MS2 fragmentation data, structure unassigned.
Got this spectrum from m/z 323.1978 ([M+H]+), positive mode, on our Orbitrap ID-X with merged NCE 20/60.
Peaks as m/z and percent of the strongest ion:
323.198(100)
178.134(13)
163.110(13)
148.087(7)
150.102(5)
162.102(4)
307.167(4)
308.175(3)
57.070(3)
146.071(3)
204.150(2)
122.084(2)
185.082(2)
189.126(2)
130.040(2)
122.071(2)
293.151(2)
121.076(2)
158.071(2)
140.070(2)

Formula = C18H22N6
Smiles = CC(C)(C)c1ccc(N2CCN(c3ccc(C#N)nc3)CC2)nn1
